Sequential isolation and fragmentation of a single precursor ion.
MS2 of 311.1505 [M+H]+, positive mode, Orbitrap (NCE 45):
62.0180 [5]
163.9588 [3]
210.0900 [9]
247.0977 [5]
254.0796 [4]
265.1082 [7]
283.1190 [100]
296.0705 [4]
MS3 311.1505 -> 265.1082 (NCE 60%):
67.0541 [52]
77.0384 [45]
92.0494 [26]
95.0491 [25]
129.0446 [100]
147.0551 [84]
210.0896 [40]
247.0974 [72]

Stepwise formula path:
C17H19N4O2+ -(C2H6O)-> C15H13N4O+
FORMULA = C17H18N4O2
CLASS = Azoles / Triazoles
SMILES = c1cccc(-c2nc3ncc(C(=O)OCC)c(CCC)n3n2)c1
